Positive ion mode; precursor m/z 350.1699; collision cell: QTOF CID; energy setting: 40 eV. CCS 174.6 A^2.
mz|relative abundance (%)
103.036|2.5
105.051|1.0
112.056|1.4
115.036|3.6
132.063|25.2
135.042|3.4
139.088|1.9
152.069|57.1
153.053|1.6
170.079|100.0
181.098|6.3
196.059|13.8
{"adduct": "[M+H]+", "candidate_formulas": "C10H26ClF2N7S (-0.2 ppm), C13H27F3NO4P (-1.0 ppm), C15H22F3N3O3 (+3.7 ppm), C20H25ClFNO (+5.0 ppm), C13H27N5O2S2 (+5.7 ppm); 50 CHNOPSFCl formulas within 10 ppm", "formula": "C15H22F3N3O3", "fragments": "170.079 C6H11F3NO+, 152.069 C6H9F3N+, 132.063 C6H8F2N+", "smiles": "c1(C)onc(C)c1CCCNC(=O)N1CCC(O)(C(F)(F)F)CC1"}
